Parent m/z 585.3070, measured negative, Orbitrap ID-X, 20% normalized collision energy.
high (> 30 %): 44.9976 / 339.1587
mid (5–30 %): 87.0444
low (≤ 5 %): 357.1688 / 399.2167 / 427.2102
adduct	[M+HCOO]-
candidate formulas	C32H44O7 (+0.2 ppm), C16H43F2N10O6P (+2.8 ppm), C21H37F5N10O (+3.0 ppm); 101 CHNOPSFCl formulas within 5 ppm
formula	C32H44O7
fragments	339.1587 C21H23O4-, 44.9976 CHO2-
class	Pregnane steroids
smiles	CC(C)C(=O)OCC(=O)C12OC(C3CCCCC3)OC1CC1C3CCC4=CC(=O)C=CC4(C)C3C(O)CC12C
name	Ciclesonide
